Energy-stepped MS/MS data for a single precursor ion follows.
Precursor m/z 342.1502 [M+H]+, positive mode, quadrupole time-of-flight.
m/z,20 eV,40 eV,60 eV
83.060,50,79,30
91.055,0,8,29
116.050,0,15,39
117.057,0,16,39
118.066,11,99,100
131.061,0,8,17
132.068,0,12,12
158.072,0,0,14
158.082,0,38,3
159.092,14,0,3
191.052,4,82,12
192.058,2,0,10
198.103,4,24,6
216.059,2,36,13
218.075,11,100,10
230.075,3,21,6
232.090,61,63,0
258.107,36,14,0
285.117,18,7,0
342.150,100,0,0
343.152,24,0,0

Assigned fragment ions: 258.107 C14H16N3S+, 232.090 C12H14N3S+, 230.075 C12H12N3S+, 218.075 C11H12N3S+, 216.059 C11H10N3S+, 198.103 C12H12N3+, 192.058 C9H10N3S+, 191.052 C9H9N3S+
What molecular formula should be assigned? C16H19N7S
Best-matching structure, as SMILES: n1(C)nnnc1C(C)Sc1nnc(-c2ccccc2C)n1CC=C
